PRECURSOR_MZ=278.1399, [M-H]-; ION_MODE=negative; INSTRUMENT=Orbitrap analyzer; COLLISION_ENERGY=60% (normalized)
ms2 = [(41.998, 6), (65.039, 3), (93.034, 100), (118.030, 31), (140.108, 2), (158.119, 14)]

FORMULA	C15H21NO4
FRAGMENTS	158.119 C8H16NO2-; 118.030 C7H4NO-; 93.034 C6H5O-; 41.998 CNO-
SMILES	O=C(O)CCCCCCCNC(=O)c1ccccc1O
NAME	Salcaprozic acid
